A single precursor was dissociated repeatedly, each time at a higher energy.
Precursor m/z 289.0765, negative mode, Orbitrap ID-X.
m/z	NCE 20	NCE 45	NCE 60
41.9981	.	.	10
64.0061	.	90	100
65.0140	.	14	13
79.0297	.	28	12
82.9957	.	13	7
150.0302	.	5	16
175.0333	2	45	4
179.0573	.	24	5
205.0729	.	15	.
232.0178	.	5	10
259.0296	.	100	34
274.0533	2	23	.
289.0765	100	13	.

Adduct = [M-H]-
Fragments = 274.0533 C12H10N4O2S-; 259.0296 C11H7N4O2S-; 205.0729 C9H9N4O2-; 179.0573 C7H7N4O2-; 150.0302 C6H4N3O2-; 82.9957 C4H3S-; 41.9981 CNO-
Formula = C13H14N4O2S
Smiles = CC(Nc1c(C#N)c(=O)n(C)c(=O)n1C)c1ccsc1
Name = 1,3-dimethyl-2,4-dioxo-6-{[1-(thiophen-3-yl)ethyl]amino}-1,2,3,4-tetrahydropyrimidine-5-carbonitrile
